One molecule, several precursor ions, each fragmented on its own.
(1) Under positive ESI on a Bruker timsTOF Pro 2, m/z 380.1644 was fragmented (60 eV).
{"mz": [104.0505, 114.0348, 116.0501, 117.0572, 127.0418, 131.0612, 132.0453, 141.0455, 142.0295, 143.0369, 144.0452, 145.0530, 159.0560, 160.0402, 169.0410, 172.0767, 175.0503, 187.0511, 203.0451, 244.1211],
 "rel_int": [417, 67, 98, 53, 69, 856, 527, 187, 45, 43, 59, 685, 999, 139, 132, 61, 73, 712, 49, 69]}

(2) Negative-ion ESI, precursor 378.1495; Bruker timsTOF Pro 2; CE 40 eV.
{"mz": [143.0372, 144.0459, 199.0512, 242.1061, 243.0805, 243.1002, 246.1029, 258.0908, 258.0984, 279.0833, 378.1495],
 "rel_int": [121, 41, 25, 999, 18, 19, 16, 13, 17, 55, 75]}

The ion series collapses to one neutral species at 379.1571 from 380.1644 as [M+H]+, 379.1568 from 378.1495 as [M-H]-.
{"formula": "C18H25N3O4S", "fragments": "from the [M+H]+ precursor, 187.0511 C10H7N2O2+, 169.0410 C10H5N2O+, 159.0560 C9H7N2O+, 145.0530 C9H7NO+, 141.0455 C9H5N2+", "smiles": "CCN(CC)S(=O)(=O)c1ccc2nc(O)cc(C(=O)NCC(C)C)c2c1"}
